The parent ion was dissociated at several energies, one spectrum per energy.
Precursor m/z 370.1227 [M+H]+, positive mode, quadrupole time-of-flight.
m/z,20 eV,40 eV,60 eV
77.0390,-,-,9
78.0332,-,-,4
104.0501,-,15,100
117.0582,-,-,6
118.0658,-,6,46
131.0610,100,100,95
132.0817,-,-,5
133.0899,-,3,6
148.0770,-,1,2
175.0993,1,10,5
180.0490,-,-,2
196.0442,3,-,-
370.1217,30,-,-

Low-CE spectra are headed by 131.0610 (C8H7N2+); high-CE spectra are headed by 104.0501 (C7H6N+).
{"fragments": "131.0610 C8H7N2+, 118.0658 C8H8N+, 104.0501 C7H6N+", "formula": "C19H19N3O3S", "smiles": "CC(=O)N1c2ccc(S(=O)(=O)Nc3ccc4[nH]ccc4c3)cc2CC1C"}
